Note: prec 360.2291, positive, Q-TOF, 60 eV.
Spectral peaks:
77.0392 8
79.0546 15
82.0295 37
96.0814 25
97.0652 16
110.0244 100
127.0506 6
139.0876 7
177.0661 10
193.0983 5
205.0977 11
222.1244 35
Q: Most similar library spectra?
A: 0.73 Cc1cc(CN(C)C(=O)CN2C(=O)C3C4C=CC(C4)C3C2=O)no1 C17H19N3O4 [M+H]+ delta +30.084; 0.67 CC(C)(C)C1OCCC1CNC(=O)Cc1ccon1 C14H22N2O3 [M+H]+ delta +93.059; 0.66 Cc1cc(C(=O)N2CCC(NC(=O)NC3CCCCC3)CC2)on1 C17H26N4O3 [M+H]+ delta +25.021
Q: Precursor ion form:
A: [M+H]+
Q: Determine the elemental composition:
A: C20H29N3O3
Q: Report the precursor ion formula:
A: C20H30N3O3+
Q: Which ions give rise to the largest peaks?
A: 222.1244 C11H16N3O2+; 205.0977 C11H13N2O2+; 177.0661 C9H9N2O2+; 110.0244 C5H4NO2+; 97.0652 C6H9O+; 96.0814 C6H10N+; 82.0295 C4H4NO+; 79.0546 C6H7+
Q: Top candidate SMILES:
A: Cc1ncoc1C(=O)N1C2CCC1CN(C(=O)CC1C(C)(C)C1(C)C)C2
